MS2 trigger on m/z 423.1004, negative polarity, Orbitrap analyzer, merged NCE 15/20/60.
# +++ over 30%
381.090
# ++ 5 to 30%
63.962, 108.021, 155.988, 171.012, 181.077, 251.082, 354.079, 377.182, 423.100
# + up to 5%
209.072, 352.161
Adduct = [M-H]-
Formula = C22H20N2O5S
Smiles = c1(C=Cc2ccccc2N(C(C)=O)S(=O)(=O)c2ccc(OC)cc2)cc[n+]([O-])cc1
